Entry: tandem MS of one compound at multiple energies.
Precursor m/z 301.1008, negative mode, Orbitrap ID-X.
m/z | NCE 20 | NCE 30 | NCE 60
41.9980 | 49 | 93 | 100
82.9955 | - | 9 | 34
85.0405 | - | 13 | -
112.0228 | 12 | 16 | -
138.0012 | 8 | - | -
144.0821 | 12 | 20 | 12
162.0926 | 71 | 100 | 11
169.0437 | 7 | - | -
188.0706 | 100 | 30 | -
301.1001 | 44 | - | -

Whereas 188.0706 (C11H10NO2-) is the most intense fragment under gentle conditions, 41.9980 (CNO-) prevails under harsh ones.
1. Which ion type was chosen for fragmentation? [M-H]-
2. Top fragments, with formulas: 188.0706 C11H10NO2-, 162.0926 C10H12NO-, 144.0821 C10H10N-, 112.0228 C5H6NS-, 85.0405 C3H5N2O-, 82.9955 C4H3S-, 41.9980 CNO-
3. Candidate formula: C16H18N2O2S
4. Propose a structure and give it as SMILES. O=C(NCc1cccs1)NCC1(O)CCc2ccccc21
